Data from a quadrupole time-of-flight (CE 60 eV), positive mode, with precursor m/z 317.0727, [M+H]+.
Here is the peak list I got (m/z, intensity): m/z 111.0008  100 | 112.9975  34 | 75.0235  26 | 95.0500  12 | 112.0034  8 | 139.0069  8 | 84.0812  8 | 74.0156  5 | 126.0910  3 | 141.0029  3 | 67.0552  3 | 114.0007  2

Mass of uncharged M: 316.0648
Note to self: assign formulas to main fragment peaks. 126.0910 C7H12NO+, 95.0500 C6H7O+, 84.0812 C5H10N+, 75.0235 C6H3+, 74.0156 C6H2+
m/z 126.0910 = C7H12NO+
Which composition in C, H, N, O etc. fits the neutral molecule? C13H17ClN2O3S
What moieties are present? amide, sulfonamide, benzene ring, aryl chloride
Elucidated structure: CNC(=O)C1(NS(=O)(=O)c2ccccc2Cl)CCCC1
